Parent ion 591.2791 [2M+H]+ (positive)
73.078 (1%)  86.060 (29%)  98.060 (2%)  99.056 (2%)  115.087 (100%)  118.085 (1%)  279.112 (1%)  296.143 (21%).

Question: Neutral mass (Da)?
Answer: 295.1354
Question: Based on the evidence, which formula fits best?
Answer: C14H21N3O2S
Question: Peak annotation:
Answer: 296.143 C14H22N3O2S+; 115.087 C5H11N2O+; 86.060 C4H8NO+
Question: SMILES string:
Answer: CC(CNC(=O)N1CCNC(=O)CC1)Cc1cccs1
Question: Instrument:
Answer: Bruker timsTOF Pro 2
Question: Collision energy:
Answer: 40 eV
Question: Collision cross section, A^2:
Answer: 226.9
